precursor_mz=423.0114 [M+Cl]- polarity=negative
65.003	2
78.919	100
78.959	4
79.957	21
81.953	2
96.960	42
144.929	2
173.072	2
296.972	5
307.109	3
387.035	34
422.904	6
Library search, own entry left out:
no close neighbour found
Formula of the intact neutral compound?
C18H17BrN2O3
Neutral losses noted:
ClH (hydrogen chloride) to 387.035
Substructures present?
amide, benzene ring, furan, aryl bromide
Write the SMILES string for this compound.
Brc1ccc(C(=O)Nc2ccc3c(c2)N(C(=O)C2CC2)CCC3)o1
Which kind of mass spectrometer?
Orbitrap ID-X, MSn scans merged into one pseudo-MS2
CE:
stepped or merged NCE 15/20/40/60
